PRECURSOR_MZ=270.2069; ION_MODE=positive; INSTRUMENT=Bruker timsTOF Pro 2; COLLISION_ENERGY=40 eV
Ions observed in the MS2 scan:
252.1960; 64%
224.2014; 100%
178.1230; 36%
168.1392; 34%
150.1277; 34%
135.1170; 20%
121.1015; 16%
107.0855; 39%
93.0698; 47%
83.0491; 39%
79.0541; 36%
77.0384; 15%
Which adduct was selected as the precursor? [M+H]+
Mass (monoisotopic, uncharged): 269.1991
Give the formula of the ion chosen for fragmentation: C15H28NO3+
Assign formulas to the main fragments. 252.1960 C15H26NO2+; 224.2014 C14H26NO+; 178.1230 C11H16NO+; 168.1392 C10H18NO+; 107.0855 C8H11+; 93.0698 C7H9+; 83.0491 C5H7O+; 79.0541 C6H7+
m/z 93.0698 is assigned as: C7H9+
Characteristic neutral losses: H2O (water) to 252.1960
Formula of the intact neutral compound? C15H27NO3
How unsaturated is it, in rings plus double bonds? 3
Groups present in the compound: amide; alcohol; piperidine
Any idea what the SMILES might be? CCC(C)(O)C(=O)N1CCC2(CCC(O)CC2)CC1
